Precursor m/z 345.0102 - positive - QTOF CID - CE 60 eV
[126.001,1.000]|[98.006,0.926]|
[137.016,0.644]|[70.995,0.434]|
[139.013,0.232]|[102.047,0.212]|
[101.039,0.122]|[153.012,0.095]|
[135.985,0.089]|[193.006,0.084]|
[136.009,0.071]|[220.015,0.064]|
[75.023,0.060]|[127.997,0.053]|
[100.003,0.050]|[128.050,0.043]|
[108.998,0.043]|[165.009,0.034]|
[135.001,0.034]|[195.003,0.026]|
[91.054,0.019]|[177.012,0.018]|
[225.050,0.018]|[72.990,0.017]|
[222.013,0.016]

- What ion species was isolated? [M+H]+
- Deduce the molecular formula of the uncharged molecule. C16H9ClN2O3S
- Annotate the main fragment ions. 193.006 C10H6ClO2+, 153.012 C6H5N2OS+, 137.016 C8H6Cl+, 136.009 C6H4N2S+, 135.985 C6H2NOS+
- Which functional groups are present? benzene ring; thiophene; pyrimidine; aryl chloride
- Output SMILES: Cc1cc(=O)oc2cc(Oc3ncnc4ccsc34)c(Cl)cc12
